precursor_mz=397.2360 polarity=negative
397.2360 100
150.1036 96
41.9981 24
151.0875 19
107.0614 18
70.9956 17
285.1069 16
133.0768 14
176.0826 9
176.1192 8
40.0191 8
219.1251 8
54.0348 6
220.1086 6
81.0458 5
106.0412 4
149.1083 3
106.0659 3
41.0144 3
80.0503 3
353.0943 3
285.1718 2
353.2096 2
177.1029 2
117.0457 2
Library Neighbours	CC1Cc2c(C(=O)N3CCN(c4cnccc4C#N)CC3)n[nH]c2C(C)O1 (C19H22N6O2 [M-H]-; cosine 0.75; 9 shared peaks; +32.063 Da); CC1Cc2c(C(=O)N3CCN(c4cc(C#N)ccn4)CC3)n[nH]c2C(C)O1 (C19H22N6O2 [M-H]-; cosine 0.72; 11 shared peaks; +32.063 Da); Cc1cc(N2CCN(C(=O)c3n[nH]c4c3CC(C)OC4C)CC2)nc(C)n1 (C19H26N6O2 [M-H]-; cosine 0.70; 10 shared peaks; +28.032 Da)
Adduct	[M-H]-
Formula	C21H30N6O2
Smiles	Cc1cc(N2CCN(C(=O)c3n[nH]c4c3CC(C)OC4C)CC2)nc(C(C)C)n1
Instrument	Orbitrap ID-X, MSn scans merged into one pseudo-MS2
Collision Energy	NCE 20/40/45/60 merged
